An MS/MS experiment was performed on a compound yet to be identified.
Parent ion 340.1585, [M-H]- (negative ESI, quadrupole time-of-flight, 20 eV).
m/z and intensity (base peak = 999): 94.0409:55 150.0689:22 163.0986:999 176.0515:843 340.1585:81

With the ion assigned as [M-H]-, the free molecule has mass 340.1585 + 1.0073 = 341.1658.
Mass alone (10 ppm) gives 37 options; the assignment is C18H20FN5O, error +1.7 ppm, RDBE 11.
What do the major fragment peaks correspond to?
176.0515 C10H7FNO-, loss of C8H12N4
163.0986 C8H11N4-, loss of C10H8FNO
94.0409 C4H4N3-, loss of C14H15FN2O
The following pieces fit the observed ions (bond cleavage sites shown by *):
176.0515 *C(=O)NC1CC1c1ccc(F)cc1
163.0986 *N1CCN(c2cnccn2)CC1
94.0409 *N(*)c1cnccn1
ID: O=C(NC1CC1c1ccc(F)cc1)N1CCN(c2cnccn2)CC1  FORMULA: C18H20FN5O
